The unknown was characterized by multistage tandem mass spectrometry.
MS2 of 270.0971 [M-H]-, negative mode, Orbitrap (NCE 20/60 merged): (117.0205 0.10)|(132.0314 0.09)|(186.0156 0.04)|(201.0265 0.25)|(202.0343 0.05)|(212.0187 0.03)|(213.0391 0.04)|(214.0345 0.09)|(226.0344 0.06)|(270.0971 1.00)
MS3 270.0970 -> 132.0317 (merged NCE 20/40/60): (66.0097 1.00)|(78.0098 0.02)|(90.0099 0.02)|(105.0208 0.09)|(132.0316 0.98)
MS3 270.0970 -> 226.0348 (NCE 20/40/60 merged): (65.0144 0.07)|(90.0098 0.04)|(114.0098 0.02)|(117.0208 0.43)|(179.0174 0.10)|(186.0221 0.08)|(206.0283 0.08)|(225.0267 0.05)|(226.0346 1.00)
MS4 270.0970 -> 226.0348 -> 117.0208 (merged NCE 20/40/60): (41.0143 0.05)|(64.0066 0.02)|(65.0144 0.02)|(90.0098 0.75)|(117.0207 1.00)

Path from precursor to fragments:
C11H11F3N5- -(C6H9F3)-> C5H2N5-
C11H11F3N5- -(C3H8)-> C8H3F3N5- -(C3H2F3N)-> C5HN4-
1. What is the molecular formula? C11H12F3N5
2. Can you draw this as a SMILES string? FC(F)(F)c1nc(N2CCCCC2)c2[nH]cnc2n1
